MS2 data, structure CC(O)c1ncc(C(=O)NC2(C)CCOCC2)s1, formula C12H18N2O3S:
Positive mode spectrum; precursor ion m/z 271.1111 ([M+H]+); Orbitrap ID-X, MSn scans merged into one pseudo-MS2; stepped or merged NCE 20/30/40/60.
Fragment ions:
+ (<5%): 51.0229 [C4H3+]	55.0178 [C3H3O+]	77.0385	95.0491 [C6H7O+]	111.9851 [C4H2NOS+]. ++ (5-30%): 41.0386 [C3H5+]	43.0178 [C2H3O+]	58.9949	69.0698 [C5H9+]	79.0541 [C6H7+]	112.0215 [C5H6NS+]	155.0273 [C6H7N2OS+]	173.0380 [C6H9N2O2S+]	253.1006 [C12H17N2O2S+]	271.1111 [C12H19N2O3S+]. +++ (>30%): 97.0647 [C6H9O+].
